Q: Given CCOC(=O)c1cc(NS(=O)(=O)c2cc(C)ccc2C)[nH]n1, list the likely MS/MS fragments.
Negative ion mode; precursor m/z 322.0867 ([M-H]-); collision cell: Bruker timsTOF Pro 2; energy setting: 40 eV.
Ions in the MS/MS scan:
63.963 10
105.072 57
121.066 5
169.033 100
209.039 11
Collision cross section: 177.2
